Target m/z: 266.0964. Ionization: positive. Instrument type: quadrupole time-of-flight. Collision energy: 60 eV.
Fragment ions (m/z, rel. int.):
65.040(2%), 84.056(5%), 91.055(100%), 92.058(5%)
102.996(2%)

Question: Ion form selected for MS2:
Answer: [M+H]+
Question: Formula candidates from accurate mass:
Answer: C12H15N3O2S (+2.4 ppm), C11H20ClNO2S (-4.5 ppm), C8H15N3O7 (-7.1 ppm); 23 CHNOPSFCl formulas within 10 ppm
Question: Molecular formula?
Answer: C12H15N3O2S
Question: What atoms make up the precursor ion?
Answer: C12H16N3O2S+
Question: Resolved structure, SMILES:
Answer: S(=O)(=O)(CCCc1ccccc1)c1nncn1C
Question: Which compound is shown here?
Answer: 4-methyl-3-(3-phenylpropanesulfonyl)-4H-1,2,4-triazole
